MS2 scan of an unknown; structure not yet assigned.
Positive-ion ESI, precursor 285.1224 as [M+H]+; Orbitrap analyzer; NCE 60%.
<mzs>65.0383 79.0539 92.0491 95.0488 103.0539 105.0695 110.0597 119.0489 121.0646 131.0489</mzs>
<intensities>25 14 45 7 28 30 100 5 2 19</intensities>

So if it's [M+H]+, the molecule itself is 285.1224 - 1.0073 = 284.1151 Da.
With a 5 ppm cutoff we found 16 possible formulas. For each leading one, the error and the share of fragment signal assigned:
C10H17N6O2P +0.2 ppm, 100%
C11H17ClN6O -0.4 ppm, 100%
C9H13FN8O2 +2.0 ppm, 100%
C16H16N2O3 -3.4 ppm, 100%
Fragment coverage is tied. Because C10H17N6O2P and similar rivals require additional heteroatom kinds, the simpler C16H16N2O3 is chosen (-3.4 ppm; RDBE 10).
Product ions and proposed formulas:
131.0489 C9H7O+, loss of C7H10N2O2
105.0695 C8H9+, loss of C8H8N2O3
103.0539 C8H7+, loss of C8H10N2O3
92.0491 C6H6N+, loss of C10H11NO3
79.0539 C6H7+, loss of C10H10N2O3
Structural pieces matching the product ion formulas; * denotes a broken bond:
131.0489 *CCc1ccc(C(*)=O)cc1
105.0695 *CCc1ccc(*)cc1
103.0539 *CCc1ccc(*)cc1
92.0491 *c1cccc(C)n1
Answer: C16H16N2O3, Cc1cccc(C(=O)NCCc2ccc(C(=O)O)cc2)n1
